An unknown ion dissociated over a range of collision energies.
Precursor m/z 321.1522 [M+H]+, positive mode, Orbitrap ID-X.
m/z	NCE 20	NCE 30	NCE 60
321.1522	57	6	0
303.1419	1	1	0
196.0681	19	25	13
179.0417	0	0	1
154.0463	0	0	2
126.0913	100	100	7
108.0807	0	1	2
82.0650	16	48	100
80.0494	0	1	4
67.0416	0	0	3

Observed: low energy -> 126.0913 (C7H12NO+) base peak; high energy -> 82.0650 (C5H8N+) base peak.
Neutral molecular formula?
C16H18F2N4O
Which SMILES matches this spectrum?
O=C(CCC1CCNC1)Nc1cc(-c2cc(F)cc(F)c2)[nH]n1
